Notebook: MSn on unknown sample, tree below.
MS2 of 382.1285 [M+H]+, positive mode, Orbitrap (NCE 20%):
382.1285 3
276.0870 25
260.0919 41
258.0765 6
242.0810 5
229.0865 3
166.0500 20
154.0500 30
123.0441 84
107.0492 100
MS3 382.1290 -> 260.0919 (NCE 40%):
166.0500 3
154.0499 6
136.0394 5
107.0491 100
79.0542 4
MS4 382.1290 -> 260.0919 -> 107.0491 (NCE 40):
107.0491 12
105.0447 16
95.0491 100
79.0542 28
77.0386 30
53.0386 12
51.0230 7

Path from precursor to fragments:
C21H20NO6+ -(C7H6O2)-> C14H14NO4+ -(C7H7NO3)-> C7H7O+
Formula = C21H19NO6
Class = Phenylmethylamines
Smiles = O=C(O)c1cc(N(Cc2ccccc2O)Cc2cc(O)ccc2O)ccc1O
Name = Lavendustin A
